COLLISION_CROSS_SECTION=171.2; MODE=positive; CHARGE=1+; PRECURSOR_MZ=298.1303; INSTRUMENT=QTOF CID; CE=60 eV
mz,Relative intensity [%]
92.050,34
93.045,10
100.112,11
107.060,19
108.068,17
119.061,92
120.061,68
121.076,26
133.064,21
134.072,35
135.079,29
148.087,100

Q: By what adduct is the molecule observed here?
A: [M+H]+
Q: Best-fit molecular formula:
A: C15H15N5O2
Q: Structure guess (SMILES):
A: Cc1ccoc1-c1nnc(CN2CCc3cncnc3C2)o1
